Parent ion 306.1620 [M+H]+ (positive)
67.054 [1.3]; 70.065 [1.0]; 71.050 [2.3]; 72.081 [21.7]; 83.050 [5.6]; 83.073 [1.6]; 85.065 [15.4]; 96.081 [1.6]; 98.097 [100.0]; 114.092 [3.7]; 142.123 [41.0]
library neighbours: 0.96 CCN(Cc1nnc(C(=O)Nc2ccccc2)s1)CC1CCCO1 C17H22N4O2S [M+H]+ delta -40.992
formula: C16H20FN3O2
precursor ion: C16H21FN3O2+
groups: tertiary amine; benzene ring; aryl fluoride
smiles: c1ccc(-c2noc(CN(CC)CC3CCCO3)n2)c(F)c1
instrument: Bruker timsTOF Pro 2
collision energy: 60 eV
ccs: 171.8
